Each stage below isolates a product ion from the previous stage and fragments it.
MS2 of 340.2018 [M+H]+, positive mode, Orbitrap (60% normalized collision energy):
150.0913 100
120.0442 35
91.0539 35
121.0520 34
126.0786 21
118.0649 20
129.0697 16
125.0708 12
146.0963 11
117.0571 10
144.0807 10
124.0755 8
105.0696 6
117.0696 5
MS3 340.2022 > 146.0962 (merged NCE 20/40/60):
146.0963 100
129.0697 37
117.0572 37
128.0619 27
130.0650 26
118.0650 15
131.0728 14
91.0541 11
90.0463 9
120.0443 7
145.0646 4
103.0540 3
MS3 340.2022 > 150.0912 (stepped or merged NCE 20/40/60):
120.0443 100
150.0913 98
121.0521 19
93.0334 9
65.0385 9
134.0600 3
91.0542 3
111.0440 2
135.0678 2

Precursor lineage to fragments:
C20H26N3O2+ -(C10H14N2O2)-> C10H12N+
C20H26N3O2+ -(C11H14N2O)-> C9H12NO+
formula: C20H25N3O2
smiles: c1ccc(NC(C)C(=O)NN=C(CC)Cc2ccccc2)c(OC)c1
